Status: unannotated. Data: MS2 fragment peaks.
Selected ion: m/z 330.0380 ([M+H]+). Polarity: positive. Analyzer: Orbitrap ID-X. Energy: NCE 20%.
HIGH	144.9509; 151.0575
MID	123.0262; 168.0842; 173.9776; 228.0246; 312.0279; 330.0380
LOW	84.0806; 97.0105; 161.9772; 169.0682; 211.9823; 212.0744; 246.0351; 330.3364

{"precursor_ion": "C14H17ClNO2S2+", "formula": "C14H16ClNO2S2", "smiles": "O=C(NCCC(CCO)c1cccs1)c1ccc(Cl)s1"}
